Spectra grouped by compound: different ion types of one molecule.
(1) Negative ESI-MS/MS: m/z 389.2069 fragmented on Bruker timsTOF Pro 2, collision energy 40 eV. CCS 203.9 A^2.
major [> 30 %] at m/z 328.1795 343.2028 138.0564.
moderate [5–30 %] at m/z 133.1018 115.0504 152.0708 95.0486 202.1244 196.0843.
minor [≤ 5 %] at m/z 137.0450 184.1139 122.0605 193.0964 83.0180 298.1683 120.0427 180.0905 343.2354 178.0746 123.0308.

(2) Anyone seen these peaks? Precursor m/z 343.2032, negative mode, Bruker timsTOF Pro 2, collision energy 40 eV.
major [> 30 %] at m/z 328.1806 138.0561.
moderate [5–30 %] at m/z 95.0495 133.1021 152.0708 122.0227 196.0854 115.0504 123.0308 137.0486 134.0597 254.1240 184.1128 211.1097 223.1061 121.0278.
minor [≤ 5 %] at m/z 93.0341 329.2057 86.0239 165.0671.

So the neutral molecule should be 344.2087 from 389.2069 as [M+HCOO]-, 344.2105 from 343.2032 as [M-H]-.
Question: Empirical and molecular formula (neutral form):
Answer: C20H28N2O3
Question: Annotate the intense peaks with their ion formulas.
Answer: from the [M-H]- precursor, 328.1806 C19H24N2O3-; 152.0708 C8H10NO2-; 138.0561 C7H8NO2-; 133.1021 C10H13-; 95.0495 C6H7O-
Question: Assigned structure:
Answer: Cc1cc(C)c(CNC(CO)CNC(=O)c2cc(C)oc2C)c(C)c1
